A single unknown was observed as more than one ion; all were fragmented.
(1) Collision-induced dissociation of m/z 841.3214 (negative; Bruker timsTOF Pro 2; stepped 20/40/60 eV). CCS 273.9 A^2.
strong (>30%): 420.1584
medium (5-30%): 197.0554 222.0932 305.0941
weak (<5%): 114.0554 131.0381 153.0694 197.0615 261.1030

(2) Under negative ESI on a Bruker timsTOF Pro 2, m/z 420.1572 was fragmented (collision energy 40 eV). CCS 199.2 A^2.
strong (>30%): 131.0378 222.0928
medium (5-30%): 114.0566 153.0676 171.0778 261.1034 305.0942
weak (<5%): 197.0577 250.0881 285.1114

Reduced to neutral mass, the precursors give 421.1643 from 841.3214 as [2M-H]-; 421.1645 from 420.1572 as [M-H]-.
formula	C23H23N3O5
fragments	from the [2M-H]- precursor, 420.1584 C23H22N3O5-; 305.0941 C18H13N2O3-; 261.1030 C17H13N2O-; 222.0932 C15H12NO-; 197.0554 C8H9N2O4-
smiles	O=C(O)C1CCCN1C(=O)CNC(=O)C1c2ccccc2C(=O)N1Cc1ccccc1
